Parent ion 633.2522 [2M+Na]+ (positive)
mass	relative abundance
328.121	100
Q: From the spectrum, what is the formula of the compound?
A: C14H19N5OS
Q: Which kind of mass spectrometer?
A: Bruker timsTOF Pro 2
Q: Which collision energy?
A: 20 eV
Q: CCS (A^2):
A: 242.1
